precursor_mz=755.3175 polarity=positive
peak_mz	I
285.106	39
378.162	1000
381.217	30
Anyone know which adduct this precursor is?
[2M+H]+
Q: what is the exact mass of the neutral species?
377.1540
Candidate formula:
C22H20FN3O2
Instrument:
Bruker timsTOF Pro 2
CE:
40 eV
CCS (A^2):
277.0
